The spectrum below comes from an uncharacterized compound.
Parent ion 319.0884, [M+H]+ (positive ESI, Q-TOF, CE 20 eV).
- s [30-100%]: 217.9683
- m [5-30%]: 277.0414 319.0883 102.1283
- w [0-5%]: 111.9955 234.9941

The [M+H]+ assignment implies a neutral mass of 319.0884 - 1.0073 = 318.0811 Da.
Against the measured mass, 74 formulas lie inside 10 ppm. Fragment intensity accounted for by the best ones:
C13H17Cl2FN4 -1.0 ppm, 100%
C13H19ClN2O3S +2.0 ppm, 100%
C11H18N4O3S2 -2.9 ppm, 100%
Fragment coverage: C13H19ClN2O3S equals C13H17Cl2FN4. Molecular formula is C13H19ClN2O3S (+2.0 ppm, RDBE 5).
What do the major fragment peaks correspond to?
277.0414 C10H14ClN2O3S+, loss of propene (C3H6)
217.9683 C7H5ClNO3S+, loss of C6H15N
102.1283 C6H16N+, loss of C7H4ClNO3S
Assign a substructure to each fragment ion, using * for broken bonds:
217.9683 *C(=O)CS(=O)(=O)c1ncccc1Cl
102.1283 *N(C(C)C)C(C)C
Solution: 2-[(3-chloropyridin-2-yl)sulfonyl]-N,N-bis(propan-2-yl)acetamide (C13H19ClN2O3S), SMILES CC(C)N(C(=O)CS(=O)(=O)c1ncccc1Cl)C(C)C.
Caveat: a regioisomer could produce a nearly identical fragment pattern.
